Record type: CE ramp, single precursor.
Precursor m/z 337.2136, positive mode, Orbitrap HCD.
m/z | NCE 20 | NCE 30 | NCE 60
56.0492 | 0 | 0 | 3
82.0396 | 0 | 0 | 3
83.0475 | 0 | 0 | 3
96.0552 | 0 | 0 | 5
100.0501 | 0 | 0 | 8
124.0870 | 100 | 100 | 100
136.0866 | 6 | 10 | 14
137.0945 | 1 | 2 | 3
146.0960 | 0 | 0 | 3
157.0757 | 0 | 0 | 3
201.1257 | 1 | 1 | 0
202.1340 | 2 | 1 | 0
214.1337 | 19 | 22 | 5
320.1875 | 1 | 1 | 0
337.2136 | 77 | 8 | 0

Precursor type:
[M+H]+
MS2 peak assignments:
214.1337 C13H16N3+; 136.0866 C7H10N3+; 124.0870 C6H10N3+
Chemical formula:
C19H24N6
2D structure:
Cc1ccc(C)c(-n2ncc(NCc3nnc4n3CCCC4)c2C)c1
